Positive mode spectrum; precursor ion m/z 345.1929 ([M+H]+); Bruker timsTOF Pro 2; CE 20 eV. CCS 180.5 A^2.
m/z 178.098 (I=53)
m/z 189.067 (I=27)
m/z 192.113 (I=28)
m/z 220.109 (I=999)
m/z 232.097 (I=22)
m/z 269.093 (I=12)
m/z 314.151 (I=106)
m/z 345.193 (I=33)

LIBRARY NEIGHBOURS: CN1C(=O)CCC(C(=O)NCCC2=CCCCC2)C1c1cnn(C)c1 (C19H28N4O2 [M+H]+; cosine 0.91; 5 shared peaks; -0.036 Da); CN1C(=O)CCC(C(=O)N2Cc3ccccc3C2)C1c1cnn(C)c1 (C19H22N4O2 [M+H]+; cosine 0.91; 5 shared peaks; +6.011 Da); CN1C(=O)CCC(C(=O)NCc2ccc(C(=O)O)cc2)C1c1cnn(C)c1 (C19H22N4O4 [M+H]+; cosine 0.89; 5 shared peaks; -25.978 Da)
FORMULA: C18H24N4O3
FRAGMENTS: 314.151 C17H20N3O3+; 220.109 C11H14N3O2+; 178.098 C9H12N3O+
SMILES: C(C)N(Cc1ccoc1)C(=O)C1CCC(=O)N(C)C1c1cnn(C)c1
NAME: N-ethyl-N-[(furan-3-yl)methyl]-1-methyl-2-(1-methyl-1H-pyrazol-4-yl)-6-oxopiperidine-3-carboxamide
